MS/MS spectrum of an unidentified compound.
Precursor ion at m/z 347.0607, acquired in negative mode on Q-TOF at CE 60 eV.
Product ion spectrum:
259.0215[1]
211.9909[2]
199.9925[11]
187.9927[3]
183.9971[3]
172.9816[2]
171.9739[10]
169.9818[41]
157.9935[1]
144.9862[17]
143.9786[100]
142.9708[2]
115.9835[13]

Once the [M-H]- adduct is accounted for, M = 347.0607 + 1.0073 = 348.0680 Da.
Elemental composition C17H14ClFN2O3 (+0.8 ppm, RDBE 11), picked from 113 formulas within 10 ppm.
Peak-by-peak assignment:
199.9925 C8H4ClFNO2-, loss of C9H9NO
171.9739 C7H2ClFO2-, loss of C10H11N2O
169.9818 C7H2ClFNO-, loss of C10H11NO2
144.9862 C6H3ClFO-, loss of C11H10N2O2
143.9786 C6H2ClFO-, loss of C11H11N2O2
115.9835 C5H2ClF-, loss of C12H11N2O3
For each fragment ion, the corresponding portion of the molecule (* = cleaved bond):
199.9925 *CN(*)C(=O)c1cc(F)c(O)c(Cl)c1
171.9739 *C(=O)c1cc(F)c(O)c(Cl)c1
144.9862 *c1cc(F)c(O)c(Cl)c1
143.9786 *c1cc(F)c(O)c(Cl)c1
Matched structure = 4-(3-chloro-5-fluoro-4-hydroxybenzoyl)-3-phenylpiperazin-2-one, C17H14ClFN2O3, O=C1NCCN(C(=O)c2cc(F)c(O)c(Cl)c2)C1c1ccccc1
